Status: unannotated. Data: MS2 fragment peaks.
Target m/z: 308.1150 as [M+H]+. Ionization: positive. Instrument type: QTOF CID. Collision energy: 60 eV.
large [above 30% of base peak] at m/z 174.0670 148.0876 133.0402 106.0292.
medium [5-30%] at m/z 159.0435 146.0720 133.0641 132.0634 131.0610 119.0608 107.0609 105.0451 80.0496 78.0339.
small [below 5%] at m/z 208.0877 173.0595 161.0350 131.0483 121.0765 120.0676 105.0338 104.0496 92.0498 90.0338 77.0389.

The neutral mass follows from [M+H]+ as 308.1150 - 1.0073 = 307.1077 Da.
formula_candidates=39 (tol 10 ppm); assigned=C16H13N5O2; error=+2.6 ppm; rdbe=13
Subformula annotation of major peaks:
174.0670 C9H8N3O+, loss of C7H6N2O
148.0876 C8H10N3+, loss of C8H4N2O2
146.0720 C8H8N3+, loss of C8H6N2O2
133.0402 C7H5N2O+, loss of C9H9N3O
105.0451 C6H5N2+, loss of C10H9N3O2
Answer: C16H13N5O2, c1cc(NC(=O)c2cc(-c3ccco3)[nH]n2)cc2c1ncn2C
